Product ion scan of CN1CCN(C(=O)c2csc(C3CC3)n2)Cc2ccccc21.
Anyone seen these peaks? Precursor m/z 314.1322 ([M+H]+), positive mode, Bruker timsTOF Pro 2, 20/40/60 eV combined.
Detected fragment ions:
strong (>30%): 131.0736 146.0973 151.0334 152.0181 195.0598 314.1330
medium (5-30%): 123.0032 124.0223 130.0659 162.1162 169.0438 296.1226
CCS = 170.6
